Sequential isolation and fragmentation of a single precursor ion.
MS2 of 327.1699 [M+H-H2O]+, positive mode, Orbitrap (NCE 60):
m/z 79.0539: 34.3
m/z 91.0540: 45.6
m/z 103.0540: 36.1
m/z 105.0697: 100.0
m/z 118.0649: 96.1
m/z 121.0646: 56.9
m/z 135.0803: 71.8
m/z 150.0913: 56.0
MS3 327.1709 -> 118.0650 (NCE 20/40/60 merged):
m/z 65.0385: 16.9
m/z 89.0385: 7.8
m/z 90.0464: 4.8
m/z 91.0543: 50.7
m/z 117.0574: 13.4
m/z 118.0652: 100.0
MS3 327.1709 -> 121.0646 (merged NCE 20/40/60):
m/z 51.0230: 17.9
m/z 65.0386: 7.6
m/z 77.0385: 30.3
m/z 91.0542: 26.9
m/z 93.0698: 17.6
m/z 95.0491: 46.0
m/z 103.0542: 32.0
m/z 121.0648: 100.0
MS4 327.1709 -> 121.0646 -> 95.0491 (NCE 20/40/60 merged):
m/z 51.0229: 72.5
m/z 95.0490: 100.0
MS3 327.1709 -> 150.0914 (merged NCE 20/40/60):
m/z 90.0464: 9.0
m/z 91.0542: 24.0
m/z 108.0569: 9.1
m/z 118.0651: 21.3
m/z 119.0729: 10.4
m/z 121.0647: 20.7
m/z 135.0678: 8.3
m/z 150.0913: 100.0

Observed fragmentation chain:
C19H23N2O3+ -(C11H15NO3)-> C8H8N+
C19H23N2O3+ -(C11H14N2O2)-> C8H9O+ -(C2H2)-> C6H7O+
C19H23N2O3+ -(C10H11NO2)-> C9H12NO+
Write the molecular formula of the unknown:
C19H24N2O4
Candidate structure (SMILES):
COc1cccc(C(O)CNC(=O)NC(C)c2cccc(OC)c2)c1
